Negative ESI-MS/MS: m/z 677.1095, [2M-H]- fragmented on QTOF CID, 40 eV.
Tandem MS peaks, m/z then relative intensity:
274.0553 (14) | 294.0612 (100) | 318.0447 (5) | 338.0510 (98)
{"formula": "C15H14FNO5S", "fragments": "338.0510 C15H13FNO5S-; 318.0447 C15H12NO5S-", "smiles": "O=C(O)C1CN(S(=O)(=O)c2ccc3ccccc3c2F)CCO1"}
